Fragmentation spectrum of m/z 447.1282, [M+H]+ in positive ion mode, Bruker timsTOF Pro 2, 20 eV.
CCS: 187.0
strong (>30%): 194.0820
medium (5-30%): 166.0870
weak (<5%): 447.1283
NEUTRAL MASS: 446.1205
FORMULA: C22H27BrN2O3
FRAGMENTS: 194.0820 C10H12NO3+, 166.0870 C9H12NO2+
SMILES: Cc1ccn(CC(C)(O)C(=O)N2CCC(C)(c3ccc(Br)cc3)CC2)c(=O)c1
